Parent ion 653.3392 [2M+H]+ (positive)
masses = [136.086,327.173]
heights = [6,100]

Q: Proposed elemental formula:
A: C17H19FN6
Q: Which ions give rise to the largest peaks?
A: 327.173 C17H20FN6+, 136.086 C7H10N3+
Q: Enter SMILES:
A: Fc1cccc(CNc2cnn(Cc3nnc4n3CCCC4)c2)c1
Q: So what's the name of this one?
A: N-[(3-fluorophenyl)methyl]-1-({5H,6H,7H,8H-[1,2,4]triazolo[4,3-a]pyridin-3-yl}methyl)-1H-pyrazol-4-amine
Q: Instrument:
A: Bruker timsTOF Pro 2
Q: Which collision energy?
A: 40 eV
Q: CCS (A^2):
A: 245.9
